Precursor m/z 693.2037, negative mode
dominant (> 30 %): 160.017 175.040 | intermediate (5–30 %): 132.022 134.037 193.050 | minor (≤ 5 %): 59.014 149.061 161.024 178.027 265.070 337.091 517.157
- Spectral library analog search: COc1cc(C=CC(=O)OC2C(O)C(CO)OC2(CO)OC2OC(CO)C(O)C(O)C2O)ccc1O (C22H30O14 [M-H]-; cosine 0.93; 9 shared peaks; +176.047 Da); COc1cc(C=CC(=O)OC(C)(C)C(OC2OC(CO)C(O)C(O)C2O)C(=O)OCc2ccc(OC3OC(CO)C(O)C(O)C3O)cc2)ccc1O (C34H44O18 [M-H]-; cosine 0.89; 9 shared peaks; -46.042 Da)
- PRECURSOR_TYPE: [M-H]-
- What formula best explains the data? C32H38O17
- Class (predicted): Phenylpropanoids and polyketides > Cinnamic acids and derivatives > Hydroxycinnamic acids and derivatives
- Biosynthesis-based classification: Shikimates and Phenylpropanoids > Phenylpropanoids (C6-C3) > Cinnamic acids and derivatives
- SMILES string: COc1cc(C=CC(=O)OCC2OC(CO)(OC3OC(CO)C(O)C(O)C3O)C(OC(=O)C=Cc3ccc(O)c(OC)c3)C2O)ccc1O
- Name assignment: helonioside A
- Organism(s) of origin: Smilax china, Smilax bracteata and others
- Which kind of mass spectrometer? Orbitrap ID-X
- Which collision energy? stepped or merged NCE 20/30/60
